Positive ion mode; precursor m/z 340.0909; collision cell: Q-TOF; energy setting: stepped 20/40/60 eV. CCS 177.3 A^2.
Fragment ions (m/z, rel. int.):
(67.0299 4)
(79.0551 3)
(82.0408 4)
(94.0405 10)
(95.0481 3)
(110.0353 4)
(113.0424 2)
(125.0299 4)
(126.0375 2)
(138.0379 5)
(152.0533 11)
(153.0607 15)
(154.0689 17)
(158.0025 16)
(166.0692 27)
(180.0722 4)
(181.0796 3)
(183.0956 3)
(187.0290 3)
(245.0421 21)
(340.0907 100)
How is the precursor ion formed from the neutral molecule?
[M+H]+
Formula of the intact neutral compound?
C13H17N5O2S2
Best-matching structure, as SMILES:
Nc1ncc(S(=O)(=O)NCCc2nc3c(s2)CCCC3)cn1
Q: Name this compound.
2-amino-N-[2-(4,5,6,7-tetrahydro-1,3-benzothiazol-2-yl)ethyl]pyrimidine-5-sulfonamide
